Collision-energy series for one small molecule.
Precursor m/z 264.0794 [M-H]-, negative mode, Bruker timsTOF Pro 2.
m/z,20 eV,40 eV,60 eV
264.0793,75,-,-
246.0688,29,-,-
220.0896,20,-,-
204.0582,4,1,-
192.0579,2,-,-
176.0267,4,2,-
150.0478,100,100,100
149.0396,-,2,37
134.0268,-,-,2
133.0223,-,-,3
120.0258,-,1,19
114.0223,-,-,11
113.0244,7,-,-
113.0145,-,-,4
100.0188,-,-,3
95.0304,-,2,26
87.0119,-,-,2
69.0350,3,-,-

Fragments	246.0688 C12H9FN3O2-; 220.0896 C11H11FN3O-; 150.0478 C7H5FN3-; 120.0258 C7H3FN-; 114.0223 C7H2N2-
Formula	C12H12FN3O3
Smiles	O=C(O)CCCC(=O)Nc1n[nH]c2cc(F)ccc12
